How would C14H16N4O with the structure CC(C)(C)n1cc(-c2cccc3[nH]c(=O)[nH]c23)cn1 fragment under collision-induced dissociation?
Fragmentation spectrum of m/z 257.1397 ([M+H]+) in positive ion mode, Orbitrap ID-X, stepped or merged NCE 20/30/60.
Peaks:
ms2 = [
    (57.0697, 0.113, "C4H9+"),
    (146.0709, 0.087),
    (147.0549, 0.246),
    (174.0660, 0.070),
    (201.0771, 1.000, "C10H9N4O+"),
    (257.1400, 0.108, "C14H17N4O+")
]
